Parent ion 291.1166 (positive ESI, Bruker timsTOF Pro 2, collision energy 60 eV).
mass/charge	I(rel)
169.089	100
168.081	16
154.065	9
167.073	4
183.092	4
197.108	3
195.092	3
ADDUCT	[M+H]+
NEUTRAL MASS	290.1089
PRECURSOR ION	C15H19N2O2S+
FRAGMENTS	183.092 C12H11N2+, 169.089 C12H11N+, 168.081 C12H10N+, 167.073 C12H9N+, 154.065 C11H8N+
FORMULA	C15H18N2O2S
RDBE	8
GROUPS	sulfonamide; benzene ring; pyridine
SMILES	CCN(Cc1cccc(-c2ccncc2)c1)S(C)(=O)=O
